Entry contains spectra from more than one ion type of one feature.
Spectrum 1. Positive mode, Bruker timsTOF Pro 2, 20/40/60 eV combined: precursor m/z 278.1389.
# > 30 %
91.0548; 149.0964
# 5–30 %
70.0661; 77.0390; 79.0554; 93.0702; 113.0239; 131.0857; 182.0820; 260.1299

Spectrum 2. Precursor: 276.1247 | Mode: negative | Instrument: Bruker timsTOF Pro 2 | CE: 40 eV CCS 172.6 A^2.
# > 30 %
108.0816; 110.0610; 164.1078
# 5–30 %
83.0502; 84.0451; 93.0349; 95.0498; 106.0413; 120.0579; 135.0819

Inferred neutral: 277.1316 from 278.1389 as [M+H]+, 277.1320 from 276.1247 as [M-H]-
Q: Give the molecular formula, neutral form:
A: C15H19NO4
Q: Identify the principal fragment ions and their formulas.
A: from the [M-H]- precursor, 164.1078 C10H14NO-; 120.0579 C8H8O-; 110.0610 C6H8NO-; 108.0816 C7H10N-; 83.0502 C5H7O-
Q: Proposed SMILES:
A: CCc1ccc(C2CCCN2C(=O)C2CC2C(=O)O)o1
Q: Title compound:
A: 2-[2-(5-ethylfuran-2-yl)pyrrolidine-1-carbonyl]cyclopropane-1-carboxylic acid
